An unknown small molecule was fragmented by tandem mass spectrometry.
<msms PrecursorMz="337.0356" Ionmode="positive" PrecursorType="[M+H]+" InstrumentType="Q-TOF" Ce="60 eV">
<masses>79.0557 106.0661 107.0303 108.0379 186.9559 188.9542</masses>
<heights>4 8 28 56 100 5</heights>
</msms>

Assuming [M+H]+, what neutral mass results? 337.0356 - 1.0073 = 336.0283 Da.
Elemental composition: C15H14BrFN2O, +2.9 ppm, RDBE 9.
Fragment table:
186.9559 C7H5BrF+, loss of C8H10N2O
108.0379 C7H5F+, loss of C8H10BrN2O
107.0303 C7H4F+, loss of C8H11BrN2O
Substructure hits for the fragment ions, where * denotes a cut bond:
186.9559 *Cc1ccc(F)cc1Br
108.0379 *Cc1ccc(F)cc1*
107.0303 *Cc1ccc(F)cc1*
ID: NC(=O)C(NCc1ccc(F)cc1Br)c1ccccc1  FORMULA: C15H14BrFN2O
